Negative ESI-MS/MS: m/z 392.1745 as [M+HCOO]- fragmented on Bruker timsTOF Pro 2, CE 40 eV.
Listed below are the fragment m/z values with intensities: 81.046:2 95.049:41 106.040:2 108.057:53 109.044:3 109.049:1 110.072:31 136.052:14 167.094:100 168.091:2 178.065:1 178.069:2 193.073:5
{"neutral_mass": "347.1758", "fragments": "167.094 C7H11N4O-, 110.072 C5H8N3-, 108.057 C5H6N3-", "formula": "C17H22FN5O2", "groups": "amide, urea, benzene ring, pyrazole, aryl fluoride", "name": "2-[3-({[(1R)-1-(3-fluoro-4-methylphenyl)ethyl]carbamoyl}amino)-5-methyl-1H-pyrazol-1-yl]-N-methylacetamide", "smiles": "CNC(=O)Cn1nc(NC(=O)NC(C)c2ccc(C)c(F)c2)cc1C"}
